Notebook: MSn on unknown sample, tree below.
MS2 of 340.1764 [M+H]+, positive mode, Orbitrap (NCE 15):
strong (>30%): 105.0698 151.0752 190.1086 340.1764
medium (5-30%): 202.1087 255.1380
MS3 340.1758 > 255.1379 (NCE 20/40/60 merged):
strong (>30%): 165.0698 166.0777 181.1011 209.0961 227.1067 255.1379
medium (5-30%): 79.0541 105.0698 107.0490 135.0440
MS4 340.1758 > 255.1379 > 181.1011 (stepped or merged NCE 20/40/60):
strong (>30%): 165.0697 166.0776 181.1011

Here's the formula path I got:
C18H22N5O2+ -(CH3N5)-> C17H19O2+ -(C3H6O2)-> C14H13+
formula: C18H21N5O2
smiles: CCOc1cccc(CNc2nn[nH]n2)c1OCc1ccc(C)cc1
